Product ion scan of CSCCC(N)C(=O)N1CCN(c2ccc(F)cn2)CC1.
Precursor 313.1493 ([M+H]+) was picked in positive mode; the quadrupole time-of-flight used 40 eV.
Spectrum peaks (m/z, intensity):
61.0110 3 C2H5S+
96.0244 4 C5H3FN+
104.0536 13 C4H10NS+
113.0520 2 C5H6FN2+
125.0721 3 C6H9N2O+
137.0513 2 C7H6FN2+
139.0671 100 C7H8FN2+
165.0830 20 C9H10FN2+
166.0795 8
180.0938 7 C9H11FN3+
182.1093 30 C9H13FN3+
265.1447 3 C13H18FN4O+
